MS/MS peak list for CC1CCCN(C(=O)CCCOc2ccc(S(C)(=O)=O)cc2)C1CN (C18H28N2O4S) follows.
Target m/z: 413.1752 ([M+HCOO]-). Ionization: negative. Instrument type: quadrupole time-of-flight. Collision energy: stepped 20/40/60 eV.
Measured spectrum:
over 30%: m/z 171.012 [C7H7O3S-]
5 to 30%: m/z 108.021 [C6H4O2-] / 155.988 [C6H4O3S-] / 413.174
up to 5%: m/z 92.025 [C6H4O-]
CCS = 200.7
